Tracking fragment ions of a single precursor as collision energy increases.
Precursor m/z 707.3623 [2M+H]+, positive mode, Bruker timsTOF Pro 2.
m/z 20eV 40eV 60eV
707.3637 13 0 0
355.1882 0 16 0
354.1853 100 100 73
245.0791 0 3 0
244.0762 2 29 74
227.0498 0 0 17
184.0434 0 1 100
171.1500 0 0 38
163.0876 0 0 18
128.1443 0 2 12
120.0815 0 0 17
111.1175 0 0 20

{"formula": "C17H27N3O3S", "name": "1-cyclooctyl-3-[1-(3-sulfamoylphenyl)ethyl]urea", "smiles": "CC(NC(=O)NC1CCCCCCC1)c1cccc(S(N)(=O)=O)c1"}
